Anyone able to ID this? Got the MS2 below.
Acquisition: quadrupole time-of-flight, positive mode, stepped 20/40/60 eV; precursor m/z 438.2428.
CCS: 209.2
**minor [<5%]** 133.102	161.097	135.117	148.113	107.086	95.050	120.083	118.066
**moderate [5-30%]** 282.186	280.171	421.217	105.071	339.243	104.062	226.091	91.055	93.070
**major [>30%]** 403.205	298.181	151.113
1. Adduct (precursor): [M+NH4]+
2. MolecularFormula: C22H32N2O4S
3. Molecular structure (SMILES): C12(O)CC3CC(C1)CC(C(=O)NCc1ccc(CS(=O)(=O)NC(C)C)cc1)(C3)C2
